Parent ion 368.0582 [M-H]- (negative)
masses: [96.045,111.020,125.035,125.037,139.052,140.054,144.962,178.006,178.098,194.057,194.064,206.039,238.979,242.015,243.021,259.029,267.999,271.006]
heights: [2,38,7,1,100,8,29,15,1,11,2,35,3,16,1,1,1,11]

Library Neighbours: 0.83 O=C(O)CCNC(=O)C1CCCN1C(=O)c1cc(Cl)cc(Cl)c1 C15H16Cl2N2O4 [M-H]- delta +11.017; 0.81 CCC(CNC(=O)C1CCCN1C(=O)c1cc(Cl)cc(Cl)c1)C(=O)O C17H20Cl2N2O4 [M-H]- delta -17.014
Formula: C16H17Cl2N3O3
Fragments: 206.039 C11H9ClNO-; 139.052 C6H7N2O2-; 111.020 C4H3N2O2-
Smiles: C1(C(=O)NC2CNC(=O)C2)CCCN1C(=O)c1cc(Cl)cc(Cl)c1
Instrument: Bruker timsTOF Pro 2
Collision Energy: 40 eV
Ccs: 183.1
